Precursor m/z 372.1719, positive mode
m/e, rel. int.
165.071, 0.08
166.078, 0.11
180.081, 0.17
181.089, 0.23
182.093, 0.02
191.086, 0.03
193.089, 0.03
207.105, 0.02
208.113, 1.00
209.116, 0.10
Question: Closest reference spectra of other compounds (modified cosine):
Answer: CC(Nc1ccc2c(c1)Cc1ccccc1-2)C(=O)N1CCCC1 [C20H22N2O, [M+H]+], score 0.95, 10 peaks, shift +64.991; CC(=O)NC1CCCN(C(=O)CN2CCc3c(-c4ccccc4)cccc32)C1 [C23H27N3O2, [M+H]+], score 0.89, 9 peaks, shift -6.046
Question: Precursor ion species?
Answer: [M+H]+
Question: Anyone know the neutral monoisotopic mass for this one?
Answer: 371.1634
Question: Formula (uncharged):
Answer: C23H21N3O2
Question: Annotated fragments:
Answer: 208.113 C15H14N+; 191.086 C15H11+; 181.089 C13H11N+; 180.081 C13H10N+; 166.078 C13H10+; 165.071 C13H9+
Question: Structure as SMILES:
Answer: CC(Nc1ccc2c(c1)Cc1ccccc1-2)C(=O)Nc1ccc(C(N)=O)cc1
Question: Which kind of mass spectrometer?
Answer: Bruker timsTOF Pro 2
Question: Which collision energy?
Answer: 20/40/60 eV combined
Question: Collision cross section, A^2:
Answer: 204.7
